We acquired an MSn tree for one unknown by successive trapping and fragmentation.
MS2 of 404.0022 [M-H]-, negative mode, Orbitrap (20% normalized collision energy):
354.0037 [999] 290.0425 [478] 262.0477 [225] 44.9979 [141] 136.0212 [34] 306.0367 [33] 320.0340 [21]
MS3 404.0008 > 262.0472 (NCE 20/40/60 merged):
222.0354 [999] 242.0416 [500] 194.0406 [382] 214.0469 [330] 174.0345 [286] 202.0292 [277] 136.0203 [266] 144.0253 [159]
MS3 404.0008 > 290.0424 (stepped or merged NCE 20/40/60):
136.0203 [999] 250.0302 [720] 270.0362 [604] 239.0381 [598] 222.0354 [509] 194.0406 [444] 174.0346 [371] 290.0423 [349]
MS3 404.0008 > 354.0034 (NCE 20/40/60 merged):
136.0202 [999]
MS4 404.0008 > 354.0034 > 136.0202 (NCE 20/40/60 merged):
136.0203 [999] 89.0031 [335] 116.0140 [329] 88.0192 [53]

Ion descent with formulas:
C16H7F5NO4S- -(C2F2O3S)-> C14H7F3NO-
C16H7F5NO4S- -(CF2O2S)-> C15H7F3NO2-
C16H7F5NO4S- -(H2O3)-> C16H5F5NOS- -(C9H2F4S)-> C7H3FNO-
formula	C16H8F5NO4S
smiles	N#Cc1cc(F)cc(Oc2ccc3c(c2C(F)F)C(O)C(F)(F)S3(=O)=O)c1
name	HIF-2alpha-IN-1
